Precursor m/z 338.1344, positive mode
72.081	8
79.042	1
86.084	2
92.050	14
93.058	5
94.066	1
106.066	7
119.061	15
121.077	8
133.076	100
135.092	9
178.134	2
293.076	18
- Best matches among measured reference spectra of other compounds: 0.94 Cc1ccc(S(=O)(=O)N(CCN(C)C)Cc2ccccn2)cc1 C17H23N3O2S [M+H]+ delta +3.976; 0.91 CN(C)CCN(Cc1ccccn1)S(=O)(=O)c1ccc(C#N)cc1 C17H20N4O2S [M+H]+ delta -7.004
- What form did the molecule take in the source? [M+H]+
- Which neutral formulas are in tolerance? C13H19ClF3N5 (-2.9 ppm), C16H20FN3O2S (+3.3 ppm), C13H24ClF4NS (+5.1 ppm); 58 CHNOPSFCl formulas within 10 ppm
- Empirical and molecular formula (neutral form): C16H20FN3O2S
- Which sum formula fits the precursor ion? C16H21FN3O2S+
- Key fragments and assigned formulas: 293.076 C14H14FN2O2S+; 133.076 C8H9N2+; 93.058 C6H7N+; 92.050 C6H6N+; 72.081 C4H10N+
- Ring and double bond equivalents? 8
- Identify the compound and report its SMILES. CN(C)CCN(Cc1ccccn1)S(=O)(=O)c1cccc(F)c1
- MS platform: Bruker timsTOF Pro 2
- Energy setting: 40 eV
- Collision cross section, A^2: 172.0
